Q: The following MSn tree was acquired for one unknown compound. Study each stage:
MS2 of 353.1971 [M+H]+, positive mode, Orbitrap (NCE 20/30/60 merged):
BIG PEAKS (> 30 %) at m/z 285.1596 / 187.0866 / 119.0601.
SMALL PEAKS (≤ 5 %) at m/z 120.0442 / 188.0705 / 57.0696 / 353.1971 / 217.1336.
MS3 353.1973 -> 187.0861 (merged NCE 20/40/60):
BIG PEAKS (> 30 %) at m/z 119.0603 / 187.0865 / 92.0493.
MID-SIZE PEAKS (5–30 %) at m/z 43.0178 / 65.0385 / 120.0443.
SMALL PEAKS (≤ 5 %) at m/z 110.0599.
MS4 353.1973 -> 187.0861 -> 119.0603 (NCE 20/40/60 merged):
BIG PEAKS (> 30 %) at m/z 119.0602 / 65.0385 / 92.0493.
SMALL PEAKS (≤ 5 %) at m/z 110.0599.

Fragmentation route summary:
C20H25N4O2+ -(C9H14N2O)-> C11H11N2O+
1. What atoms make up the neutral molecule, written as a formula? C20H24N4O2
2. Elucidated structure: Cc1oc(-c2ccc(NC(=O)CC(C)(C)C)cc2)nc1Cn1cccn1
3. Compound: 3,3-DIMETHYL-N-(4-{5-METHYL-4-[(1H-PYRAZOL-1-YL)METHYL]-1,3-OXAZOL-2-YL}PHENYL)BUTANAMIDE
